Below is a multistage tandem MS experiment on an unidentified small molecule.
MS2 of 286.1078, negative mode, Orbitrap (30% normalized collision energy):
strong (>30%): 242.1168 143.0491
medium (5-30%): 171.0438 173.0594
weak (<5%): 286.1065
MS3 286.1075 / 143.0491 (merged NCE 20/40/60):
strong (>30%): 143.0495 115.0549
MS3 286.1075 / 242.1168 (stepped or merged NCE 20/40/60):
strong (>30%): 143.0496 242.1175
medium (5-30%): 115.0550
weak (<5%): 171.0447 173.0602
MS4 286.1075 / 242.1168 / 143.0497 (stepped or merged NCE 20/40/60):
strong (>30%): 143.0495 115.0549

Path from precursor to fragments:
C16H16NO4-, minus CO2 gives C15H16NO2-, minus C5H9NO gives C10H7O-
Which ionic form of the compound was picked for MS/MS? [M-H]-. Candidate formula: C16H17NO4. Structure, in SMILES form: CC(C)C(NC(=O)c1cc2ccccc2cc1O)C(=O)O.
